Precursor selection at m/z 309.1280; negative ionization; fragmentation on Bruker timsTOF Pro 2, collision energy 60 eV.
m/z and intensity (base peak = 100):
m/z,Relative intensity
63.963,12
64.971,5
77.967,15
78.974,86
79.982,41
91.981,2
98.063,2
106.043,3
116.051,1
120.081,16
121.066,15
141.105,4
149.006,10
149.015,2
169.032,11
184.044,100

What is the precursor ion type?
[M-H]-
Formula:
C15H22N2O3S
SMILES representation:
CCc1ccccc1S(=O)(=O)NCC1CCN(C)C(=O)C1
Assigned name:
2-ethyl-N-[(1-methyl-2-oxopiperidin-4-yl)methyl]benzene-1-sulfonamide
